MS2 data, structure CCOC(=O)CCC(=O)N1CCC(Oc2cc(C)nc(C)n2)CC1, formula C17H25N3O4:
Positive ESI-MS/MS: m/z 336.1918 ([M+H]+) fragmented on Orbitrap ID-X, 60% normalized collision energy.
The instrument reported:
- 42.0336:6
- 55.0175:7
- 67.0538:16
- 73.0280:11
- 84.0440:42
- 84.0803:21
- 100.0389:6
- 101.0229:62
- 112.0389:5
- 125.0706:100
- 129.0543:5
- 166.0861:8
